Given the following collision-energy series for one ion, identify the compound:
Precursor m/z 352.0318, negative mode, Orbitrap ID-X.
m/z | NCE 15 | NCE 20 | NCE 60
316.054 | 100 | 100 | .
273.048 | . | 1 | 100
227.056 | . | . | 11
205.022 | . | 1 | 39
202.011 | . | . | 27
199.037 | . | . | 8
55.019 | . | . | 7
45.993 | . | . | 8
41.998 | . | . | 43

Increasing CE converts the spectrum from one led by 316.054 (C12H9F3N3O4-) to one led by 273.048 (C11H8F3N2O3-).
How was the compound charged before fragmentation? [M+Cl]-. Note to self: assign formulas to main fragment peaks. 316.054 C12H9F3N3O4-; 273.048 C11H8F3N2O3-; 41.998 CNO-. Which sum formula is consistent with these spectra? C12H10F3N3O4. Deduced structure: CC1(C)NC(=O)N(c2ccc([N+](=O)[O-])c(C(F)(F)F)c2)C1=O. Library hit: nilutamide.
